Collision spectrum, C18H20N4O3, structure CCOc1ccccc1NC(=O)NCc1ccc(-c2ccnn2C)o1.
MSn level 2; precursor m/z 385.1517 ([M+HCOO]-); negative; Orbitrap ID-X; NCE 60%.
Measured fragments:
| M/Z | Height |
| --- | --- |
| 41.9980 | 7 |
| 44.9976 | 100 |
| 81.0451 | 11 |
| 94.0291 | 8 |
| 107.0370 | 17 |
| 108.0448 | 43 |
| 176.0819 | 7 |
